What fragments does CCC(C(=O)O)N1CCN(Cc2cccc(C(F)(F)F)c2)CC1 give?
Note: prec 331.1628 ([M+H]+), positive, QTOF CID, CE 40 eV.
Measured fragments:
strong (>30%): 285.157 [C15H20F3N2+] 159.042 [C8H6F3+] 127.123 [C7H15N2+]
medium (5-30%): 245.125 [C12H16F3N2+] 214.084 [C11H11F3N+] 202.084 [C10H11F3N+] 130.086 [C6H12NO2+] 126.116 [C7H14N2+] 99.092 [C5H11N2+] 98.097 [C6H12N+] 97.076 [C5H9N2+] 86.096 [C5H12N+] 84.081 [C5H10N+] 84.068 [C4H8N2+]
weak (<5%): 109.045 [C7H6F+] 83.061 [C4H7N2+]
Collision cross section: 174.3
